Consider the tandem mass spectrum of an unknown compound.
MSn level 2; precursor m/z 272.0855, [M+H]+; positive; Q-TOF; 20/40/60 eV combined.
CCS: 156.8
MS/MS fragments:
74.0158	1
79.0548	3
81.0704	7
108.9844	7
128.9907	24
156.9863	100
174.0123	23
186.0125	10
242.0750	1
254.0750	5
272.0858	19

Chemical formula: C13H15ClFNO2
Which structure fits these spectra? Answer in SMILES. O=C(NCCC1CCCO1)c1ccc(Cl)cc1F
